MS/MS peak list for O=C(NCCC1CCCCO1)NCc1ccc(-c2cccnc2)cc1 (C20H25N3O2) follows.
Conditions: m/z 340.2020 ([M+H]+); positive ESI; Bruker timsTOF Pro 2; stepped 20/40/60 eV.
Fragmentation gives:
95.087:4 113.097:3 130.124:29 156.092:5 167.074:12 168.082:82 169.089:55 185.108:19 211.088:100 340.203:40
